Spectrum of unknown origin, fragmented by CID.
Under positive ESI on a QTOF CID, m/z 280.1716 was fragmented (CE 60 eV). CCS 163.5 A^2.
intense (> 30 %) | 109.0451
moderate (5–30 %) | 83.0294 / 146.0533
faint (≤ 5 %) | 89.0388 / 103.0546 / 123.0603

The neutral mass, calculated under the [M+H]+ assumption, is 280.1716 - 1.0073 = 279.1643 Da.
Searched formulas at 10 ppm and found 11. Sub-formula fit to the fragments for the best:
C9H22FN7S +0.6 ppm, 12%
C16H22FNO2 +3.1 ppm, 100%
C9H19F2N7O +8.6 ppm, 18%
C11H20F3N5 -9.9 ppm, 18%
The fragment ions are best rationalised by C16H22FNO2 (delta +3.1 ppm, RDBE 6).
Peak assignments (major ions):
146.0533 C10H7F+, loss of C6H16NO2
109.0451 C7H6F+, loss of C9H17NO2; fluorobenzyl
Hence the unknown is C1(C(C)O)CN(C(=O)CC(C)Cc2cccc(F)c2)C1, corresponding to C16H22FNO2.
